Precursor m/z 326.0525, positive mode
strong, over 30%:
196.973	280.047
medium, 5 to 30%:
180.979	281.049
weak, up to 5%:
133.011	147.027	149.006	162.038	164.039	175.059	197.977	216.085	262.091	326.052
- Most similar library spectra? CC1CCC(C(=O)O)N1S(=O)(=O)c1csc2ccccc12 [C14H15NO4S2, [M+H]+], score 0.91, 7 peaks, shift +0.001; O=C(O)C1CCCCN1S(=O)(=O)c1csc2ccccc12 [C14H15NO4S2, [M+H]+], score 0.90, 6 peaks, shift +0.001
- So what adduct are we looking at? [M+H]+
- Which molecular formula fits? C14H15NO4S2
- Fragment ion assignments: 280.047 C13H14NO2S2+; 196.973 C8H5O2S2+; 180.979 C8H5OS2+
- Losses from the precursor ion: CH2O2 (formic acid (or H2O + CO)) to 280.047
- Total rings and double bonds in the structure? 8
- Functional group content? carboxylic acid; sulfonamide; benzene ring; thiophene
- Structure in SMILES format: CC1(C)CN(S(=O)(=O)c2csc3ccccc23)C1C(=O)O
- Which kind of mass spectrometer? Bruker timsTOF Pro 2
- Which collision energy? 20 eV
- CCS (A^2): 165.1
